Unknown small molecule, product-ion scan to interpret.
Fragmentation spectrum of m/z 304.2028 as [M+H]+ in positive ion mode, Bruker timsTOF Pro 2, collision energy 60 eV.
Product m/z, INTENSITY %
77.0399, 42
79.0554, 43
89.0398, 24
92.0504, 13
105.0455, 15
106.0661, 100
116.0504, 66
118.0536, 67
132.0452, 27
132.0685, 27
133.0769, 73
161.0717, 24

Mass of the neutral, [M+H]+ basis: 304.2028 - 1.0073 = 303.1955 Da
There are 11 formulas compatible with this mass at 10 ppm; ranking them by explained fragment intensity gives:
C17H25N3O2 +2.8 ppm, 79%
C10H22FN9O +7.9 ppm, 61%
C12H23F2N7 -9.2 ppm, 40%
Given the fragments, C17H25N3O2 is the most plausible formula (+2.8 ppm; RDBE 7).
What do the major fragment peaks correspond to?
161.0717 C9H9N2O+, loss of C8H17NO
133.0769 C8H9N2+, loss of C9H17NO2
132.0685 C8H8N2+, loss of C9H18NO2
132.0452 C8H6NO+, loss of C9H20N2O
118.0536 C7H6N2+, loss of C10H20NO2
106.0661 C7H8N+, loss of C10H18N2O2
105.0455 C6H5N2+, loss of C11H21NO2
79.0554 C6H7+, loss of C11H19N3O2
77.0399 C6H5+, loss of C11H21N3O2
Solution: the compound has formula C17H25N3O2 and SMILES COC1(CNCc2c[nH]nc2-c2ccc(C)o2)CCCCC1.
